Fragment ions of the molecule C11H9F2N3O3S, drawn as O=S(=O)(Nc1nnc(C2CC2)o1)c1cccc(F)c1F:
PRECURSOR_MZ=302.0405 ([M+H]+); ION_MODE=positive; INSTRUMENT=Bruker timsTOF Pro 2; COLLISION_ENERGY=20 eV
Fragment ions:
113.020 6 C6H3F2+
124.051 11 C5H6N3O+
125.059 34
141.027 5
176.982 72 C6H3F2O2S+
302.042 100 C11H10F2N3O3S+
